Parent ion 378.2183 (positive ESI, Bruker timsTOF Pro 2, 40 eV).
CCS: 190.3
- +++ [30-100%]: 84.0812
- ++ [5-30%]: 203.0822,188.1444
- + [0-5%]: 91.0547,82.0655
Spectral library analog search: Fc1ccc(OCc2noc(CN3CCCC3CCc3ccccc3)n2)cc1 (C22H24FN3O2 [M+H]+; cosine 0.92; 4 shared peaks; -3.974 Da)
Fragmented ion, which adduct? [M+H]+
Neutral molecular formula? C23H27N3O2
Propose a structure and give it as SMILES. CCn1c(CN2CCCC2CCc2ccccc2)nc2cc(C(=O)O)ccc21
